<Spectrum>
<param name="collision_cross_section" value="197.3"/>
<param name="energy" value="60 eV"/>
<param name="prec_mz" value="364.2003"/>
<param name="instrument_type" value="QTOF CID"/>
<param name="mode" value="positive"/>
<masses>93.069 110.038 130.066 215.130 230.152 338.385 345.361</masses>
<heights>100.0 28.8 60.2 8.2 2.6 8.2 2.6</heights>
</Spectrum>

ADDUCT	[M+Na]+
NEUTRAL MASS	341.2103
FORMULA	C20H27N3O2
FRAGMENTS	130.066 C9H8N+; 93.069 C7H9+
GROUPS	amide, benzene ring, pyrazole
SMILES	CCC(CC)n1ncc(C(=O)N2CC(C)Oc3cc(C)ccc32)c1C
